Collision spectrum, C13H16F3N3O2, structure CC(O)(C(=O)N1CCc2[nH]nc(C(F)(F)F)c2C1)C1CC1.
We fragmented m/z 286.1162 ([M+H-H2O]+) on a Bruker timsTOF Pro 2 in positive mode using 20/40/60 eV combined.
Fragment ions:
n | Ion m/z | Abundance | label
1 | 218.054 | 100 | C8H7F3N3O+
2 | 190.059 | 56 | C7H7F3N3+
3 | 198.048 | 53 | C8H6F2N3O+
4 | 286.117 | 38 | C13H15F3N3O+
5 | 175.048 | 16 | C7H6F3N2+
6 | 155.042 | 11 | C7H5F2N2+
7 | 148.052 | 9 | C7H6N3O+
8 | 105.045 | 7 | C6H5N2+
CCS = 161.9
